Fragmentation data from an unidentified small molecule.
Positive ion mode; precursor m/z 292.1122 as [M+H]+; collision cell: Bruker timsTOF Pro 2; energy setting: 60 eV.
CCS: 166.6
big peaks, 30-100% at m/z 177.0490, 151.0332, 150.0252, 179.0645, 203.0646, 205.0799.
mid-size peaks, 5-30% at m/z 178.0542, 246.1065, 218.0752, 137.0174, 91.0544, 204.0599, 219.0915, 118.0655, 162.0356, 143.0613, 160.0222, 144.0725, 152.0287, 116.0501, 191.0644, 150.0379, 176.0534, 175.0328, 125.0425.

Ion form [M+H]+; neutral M computed as 292.1122 - 1.0073 = 291.1049.
Tolerance 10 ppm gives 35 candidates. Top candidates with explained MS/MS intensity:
C14H17N3O2S +2.7 ppm, 90%
C13H19ClFNO3 +4.0 ppm, 74%
C12H19FNO4P +4.6 ppm, 84%
C9H15F2N7S -9.8 ppm, 84%
Top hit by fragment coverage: C14H17N3O2S [+2.7 ppm, RDBE 8]
Taking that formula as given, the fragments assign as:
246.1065 C13H16N3S+, loss of formic acid (or H2O + CO) (CH2O2)
218.0752 C11H12N3S+, loss of C3H6O2
205.0799 C11H13N2S+, loss of C3H5NO2
204.0599 C10H10N3S+, loss of C4H8O2
203.0646 C11H11N2S+, loss of C3H7NO2
191.0644 C10H11N2S+, loss of C4H7NO2
177.0490 C9H9N2S+, loss of C5H9NO2
160.0222 C9H6NS+, loss of C5H12N2O2
150.0252 C7H6N2S+, loss of C7H12NO2
In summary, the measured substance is Cc1nc(NC(C)C(=O)O)c2c3c(sc2n1)CCCC3, of composition C14H17N3O2S.
